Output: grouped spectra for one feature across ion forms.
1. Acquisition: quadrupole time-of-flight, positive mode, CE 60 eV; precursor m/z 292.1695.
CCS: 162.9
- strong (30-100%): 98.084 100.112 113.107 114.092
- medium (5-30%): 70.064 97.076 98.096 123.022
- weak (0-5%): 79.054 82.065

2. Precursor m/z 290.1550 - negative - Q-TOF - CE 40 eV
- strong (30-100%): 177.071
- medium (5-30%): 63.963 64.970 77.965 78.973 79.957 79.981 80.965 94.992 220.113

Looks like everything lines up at 291.1622 from 292.1695 as [M+H]+, 291.1623 from 290.1550 as [M-H]- neutral.
Formula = C12H25N3O3S
Fragments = from the [M-H]- precursor, 177.071 C6H13N2O2S-, 94.992 H3N2O2S-, 79.957 O3S-, 78.973 HNO2S-, 64.970 HO2S-
Smiles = C1CCCN(S(=O)(=O)NCCNC(=O)C(C)C)CC1
